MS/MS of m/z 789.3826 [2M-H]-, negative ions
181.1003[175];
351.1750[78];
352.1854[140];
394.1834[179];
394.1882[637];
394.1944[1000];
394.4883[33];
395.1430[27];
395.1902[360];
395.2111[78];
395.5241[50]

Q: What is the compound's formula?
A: C21H25N5O3
Q: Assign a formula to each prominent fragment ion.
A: 394.1882 C21H24N5O3-
Q: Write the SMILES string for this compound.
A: Cc1nn(-c2ccccc2)c(C)c1NC(=O)CN1C(=O)NC2(CCCCC2)C1=O
Q: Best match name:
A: N-(3,5-dimethyl-1-phenyl-1H-pyrazol-4-yl)-2-{2,4-dioxo-1,3-diazaspiro[4.5]decan-3-yl}acetamide
Q: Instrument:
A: Bruker timsTOF Pro 2
Q: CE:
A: 60 eV
Q: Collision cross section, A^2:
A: 278.2
